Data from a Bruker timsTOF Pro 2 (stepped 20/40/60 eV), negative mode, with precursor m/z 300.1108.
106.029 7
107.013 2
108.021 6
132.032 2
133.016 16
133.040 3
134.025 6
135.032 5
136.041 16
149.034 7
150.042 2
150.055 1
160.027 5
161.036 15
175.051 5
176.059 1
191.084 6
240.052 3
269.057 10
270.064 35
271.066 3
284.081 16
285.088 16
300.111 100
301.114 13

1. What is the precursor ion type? [M-H]-
2. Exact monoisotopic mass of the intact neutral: 301.1175
3. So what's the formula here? C14H15N5O3
4. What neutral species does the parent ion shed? CH3 (a methyl radical) to 285.088
5. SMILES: COc1ccc(CNc2nc(=O)c3cn[nH]c3[nH]2)cc1OC
6. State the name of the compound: 6-{[(3,4-dimethoxyphenyl)methyl]amino}-1H,4H,7H-pyrazolo[3,4-d]pyrimidin-4-one
